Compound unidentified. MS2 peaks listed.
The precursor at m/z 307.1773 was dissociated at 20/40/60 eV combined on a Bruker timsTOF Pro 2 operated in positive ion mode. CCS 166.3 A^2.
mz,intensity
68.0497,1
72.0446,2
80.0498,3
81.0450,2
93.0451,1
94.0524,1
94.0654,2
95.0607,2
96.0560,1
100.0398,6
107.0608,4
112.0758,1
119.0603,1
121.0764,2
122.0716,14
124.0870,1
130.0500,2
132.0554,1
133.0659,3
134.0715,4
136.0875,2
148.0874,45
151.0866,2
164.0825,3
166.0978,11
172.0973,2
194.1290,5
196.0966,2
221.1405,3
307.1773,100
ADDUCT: [M+H]+
FORMULA: C15H22N4O3
SMILES: CC1CC(N2CCOC(CN(C)c3cccnn3)C2)C(=O)O1
NAME: 5-methyl-3-(2-{[methyl(pyridazin-3-yl)amino]methyl}morpholin-4-yl)oxolan-2-one
